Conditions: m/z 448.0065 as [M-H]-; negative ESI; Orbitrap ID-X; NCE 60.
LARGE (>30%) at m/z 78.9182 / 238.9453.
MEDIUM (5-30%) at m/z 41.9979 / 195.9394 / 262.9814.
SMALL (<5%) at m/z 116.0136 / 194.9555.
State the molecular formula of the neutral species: C19H17BrClN3O3
Canonical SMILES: O=C(CCCn1c(=O)[nH]c2ccc(Br)cc2c1=O)NCc1cccc(Cl)c1
